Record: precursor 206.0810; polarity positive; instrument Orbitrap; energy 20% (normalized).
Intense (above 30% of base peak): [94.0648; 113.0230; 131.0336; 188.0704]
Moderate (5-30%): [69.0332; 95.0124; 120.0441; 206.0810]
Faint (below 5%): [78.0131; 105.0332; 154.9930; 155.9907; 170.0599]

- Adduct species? [M+H]+
- Annotated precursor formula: C11H12NO3+
- Main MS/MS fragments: 188.0704 C11H10NO2+; 113.0230 C5H5O3+; 94.0648 C6H8N+
- Composition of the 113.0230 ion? C5H5O3+
- Which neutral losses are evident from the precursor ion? H2O (water) to 188.0704
- Molecular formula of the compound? C11H11NO3
- What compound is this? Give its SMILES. O=C(O)C1(C(=O)Nc2ccccc2)CC1
